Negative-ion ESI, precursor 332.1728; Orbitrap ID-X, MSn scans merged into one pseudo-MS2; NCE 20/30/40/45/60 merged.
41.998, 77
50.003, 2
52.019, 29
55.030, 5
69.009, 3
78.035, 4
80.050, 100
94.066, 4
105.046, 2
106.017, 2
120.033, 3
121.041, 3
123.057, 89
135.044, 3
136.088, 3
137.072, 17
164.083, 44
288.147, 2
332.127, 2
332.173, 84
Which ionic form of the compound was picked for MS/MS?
[M-H]-
So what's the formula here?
C16H23N5O3
Which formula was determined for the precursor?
C16H22N5O3-
Note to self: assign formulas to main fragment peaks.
164.083 C8H10N3O-; 123.057 C6H7N2O-; 80.050 C5H6N-; 52.019 C3H2N-; 41.998 CNO-
What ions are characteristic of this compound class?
41.998 = cyanate
Predicted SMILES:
CC1=NNC(=O)C1CCNC(=O)c1nn(C)c2c1CC(C)OC2C
